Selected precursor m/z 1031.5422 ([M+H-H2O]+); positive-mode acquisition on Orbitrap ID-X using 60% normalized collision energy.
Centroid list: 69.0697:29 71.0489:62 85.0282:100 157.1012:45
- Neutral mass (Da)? 1048.5454
- Which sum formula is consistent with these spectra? C51H84O22
- Class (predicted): Steroids and steroid derivatives / Steroidal glycosides
- Proposed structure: CC(CCC1(O)OC2CC3C4CC=C5CC(OC6OC(CO)C(OC7OC(C)C(O)C(O)C7O)C(O)C6OC6OC(C)C(O)C(O)C6O)CCC5(C)C4CCC3(C)C2C1C)COC1OC(CO)C(O)C(O)C1O
- Title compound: Protodioscin
